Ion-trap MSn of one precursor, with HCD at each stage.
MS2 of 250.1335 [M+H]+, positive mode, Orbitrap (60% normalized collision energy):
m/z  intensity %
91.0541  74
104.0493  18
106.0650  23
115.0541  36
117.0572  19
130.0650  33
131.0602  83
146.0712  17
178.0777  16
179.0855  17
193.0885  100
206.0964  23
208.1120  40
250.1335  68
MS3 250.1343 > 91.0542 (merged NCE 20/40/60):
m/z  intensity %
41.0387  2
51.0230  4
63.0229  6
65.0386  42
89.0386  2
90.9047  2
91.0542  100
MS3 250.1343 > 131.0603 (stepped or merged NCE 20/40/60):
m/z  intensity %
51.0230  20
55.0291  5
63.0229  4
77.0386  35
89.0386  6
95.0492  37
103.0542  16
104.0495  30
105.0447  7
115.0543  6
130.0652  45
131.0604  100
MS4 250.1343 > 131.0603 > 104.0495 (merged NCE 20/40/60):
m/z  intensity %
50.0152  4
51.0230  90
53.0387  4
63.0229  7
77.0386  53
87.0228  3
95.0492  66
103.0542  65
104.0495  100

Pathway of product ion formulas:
C16H16N3+ -(C9H9N3)-> C7H7+
C16H16N3+ -(C8H9N)-> C8H7N2+ -(CHN)-> C7H6N+
Q: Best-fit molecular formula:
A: C16H15N3
Q: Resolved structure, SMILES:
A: c1ccc2c(c1)C1CN=C(N)N1c1ccccc1C2
Q: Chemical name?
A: epinastine
